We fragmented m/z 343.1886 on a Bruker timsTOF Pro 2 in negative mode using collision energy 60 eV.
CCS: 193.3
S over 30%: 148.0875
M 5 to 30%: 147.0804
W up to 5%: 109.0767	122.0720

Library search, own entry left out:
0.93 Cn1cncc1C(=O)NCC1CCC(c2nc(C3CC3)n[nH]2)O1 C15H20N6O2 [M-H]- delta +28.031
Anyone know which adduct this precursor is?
[M-H]-
Formula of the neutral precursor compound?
C17H24N6O2
Q: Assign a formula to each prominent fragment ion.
148.0875 C8H10N3-, 122.0720 C6H8N3-, 109.0767 C6H9N2-
Which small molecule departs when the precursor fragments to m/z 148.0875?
C9H13N3O2
Structure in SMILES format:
C1CC1c1n[nH]c(C2CCC(CNC(=O)c3c(C)nn(C)c3C)O2)n1
